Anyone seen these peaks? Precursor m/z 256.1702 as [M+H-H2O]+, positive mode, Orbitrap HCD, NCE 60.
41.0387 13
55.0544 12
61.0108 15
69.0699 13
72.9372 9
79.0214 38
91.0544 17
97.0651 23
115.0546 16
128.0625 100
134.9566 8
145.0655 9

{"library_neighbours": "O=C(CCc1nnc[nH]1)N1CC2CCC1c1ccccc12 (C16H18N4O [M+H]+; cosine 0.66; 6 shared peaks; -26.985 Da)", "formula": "C17H23NO2", "precursor_ion": "C17H22NO+", "diagnostic_ions": "91.0544 = benzyl/tropylium", "groups": "amide, benzene ring", "smiles": "CC1(C)CC1C(=O)NCC1CCC(c2ccccc2)O1"}
